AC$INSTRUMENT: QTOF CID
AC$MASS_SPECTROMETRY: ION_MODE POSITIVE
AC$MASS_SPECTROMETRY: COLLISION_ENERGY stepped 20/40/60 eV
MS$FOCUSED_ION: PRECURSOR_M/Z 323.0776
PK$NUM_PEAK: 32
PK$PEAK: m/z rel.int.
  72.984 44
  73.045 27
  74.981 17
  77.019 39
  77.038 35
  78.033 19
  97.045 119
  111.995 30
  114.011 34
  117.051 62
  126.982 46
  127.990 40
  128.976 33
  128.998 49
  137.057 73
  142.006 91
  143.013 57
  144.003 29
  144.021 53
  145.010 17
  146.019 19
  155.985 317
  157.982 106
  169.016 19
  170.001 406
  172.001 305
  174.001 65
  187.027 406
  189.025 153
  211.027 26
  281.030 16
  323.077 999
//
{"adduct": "[M+H]+", "neutral_mass": "322.0696", "precursor_ion": "C13H15ClF3N2O2+", "fragments": "187.027 C7H8ClN2O2+, 170.001 C7H5ClNO2+, 155.985 C6H3ClNO2+, 142.006 C6H5ClNO+, 97.045 C6H6F+", "formula": "C13H14ClF3N2O2", "rdbe": "6", "groups": "amide, methoxy, pyridine, trifluoromethyl, aryl chloride", "smiles": "COc1ncc(C(=O)NC(C)(C2CC2)C(F)(F)F)cc1Cl"}
